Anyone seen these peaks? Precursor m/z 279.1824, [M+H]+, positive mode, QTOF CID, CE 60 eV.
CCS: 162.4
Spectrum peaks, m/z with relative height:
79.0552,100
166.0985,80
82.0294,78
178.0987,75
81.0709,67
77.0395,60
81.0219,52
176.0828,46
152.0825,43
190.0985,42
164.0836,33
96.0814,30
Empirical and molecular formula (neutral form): C14H22N4O2
Compound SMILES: COc1nc(C)nc(N2CCCC(CC(N)=O)C2)c1C
